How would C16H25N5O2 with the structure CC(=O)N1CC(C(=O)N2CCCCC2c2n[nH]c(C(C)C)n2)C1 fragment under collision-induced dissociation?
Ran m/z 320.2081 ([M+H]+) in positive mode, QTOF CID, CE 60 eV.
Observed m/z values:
112.087 999 C5H10N3+
84.081 975 C5H10N+
150.103 606 C8H12N3+
178.098 549 C9H12N3O+
178.134 547 C10H16N3+
162.103 539 C9H12N3+
138.066 407
164.118 234 C9H14N3+
135.079 229 C9H11O+
134.072 198 C7H8N3+
97.064 170 C6H9O+
138.103 150 C7H12N3+
109.040 148 C5H5N2O+
136.087 146 C7H10N3+
84.045 140 C4H6NO+
124.087 140 C6H10N3+
